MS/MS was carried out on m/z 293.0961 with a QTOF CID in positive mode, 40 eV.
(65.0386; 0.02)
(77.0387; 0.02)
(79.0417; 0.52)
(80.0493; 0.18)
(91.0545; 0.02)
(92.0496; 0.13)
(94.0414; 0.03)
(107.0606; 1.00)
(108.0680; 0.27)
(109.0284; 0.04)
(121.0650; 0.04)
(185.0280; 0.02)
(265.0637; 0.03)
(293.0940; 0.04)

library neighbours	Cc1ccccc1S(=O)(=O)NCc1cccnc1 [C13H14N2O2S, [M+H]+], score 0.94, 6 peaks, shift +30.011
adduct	[M+H]+
formula	C14H16N2O3S
fragments	108.0680 C6H8N2+, 107.0606 C6H7N2+, 92.0496 C6H6N+, 80.0493 C5H6N+, 79.0417 C5H5N+
smiles	CCOc1ccc(S(=O)(=O)NCc2cccnc2)cc1
